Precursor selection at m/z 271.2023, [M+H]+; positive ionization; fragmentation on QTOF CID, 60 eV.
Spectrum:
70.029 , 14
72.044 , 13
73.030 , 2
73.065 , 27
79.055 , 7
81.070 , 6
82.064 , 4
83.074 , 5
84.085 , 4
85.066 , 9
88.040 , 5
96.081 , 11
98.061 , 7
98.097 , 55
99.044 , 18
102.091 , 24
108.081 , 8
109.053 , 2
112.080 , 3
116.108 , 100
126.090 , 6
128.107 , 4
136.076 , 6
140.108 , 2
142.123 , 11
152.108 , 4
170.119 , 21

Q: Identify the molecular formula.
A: C14H26N2O3
Q: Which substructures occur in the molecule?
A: amide, morpholine
Q: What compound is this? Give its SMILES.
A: O=C(CCNC(=O)C(C)(C)C)N1CCOC(C)(C)C1
